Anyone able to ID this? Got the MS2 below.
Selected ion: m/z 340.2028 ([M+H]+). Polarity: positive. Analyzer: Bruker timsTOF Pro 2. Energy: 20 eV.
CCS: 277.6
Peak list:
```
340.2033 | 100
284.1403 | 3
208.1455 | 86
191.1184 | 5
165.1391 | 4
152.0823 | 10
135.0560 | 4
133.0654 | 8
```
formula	C20H25N3O2
groups	amide, benzene ring, pyrazole
smiles	Cc1ccc2c(c1)C(NC(=O)c1cnn(CC(C)C)c1C1CC1)CO2
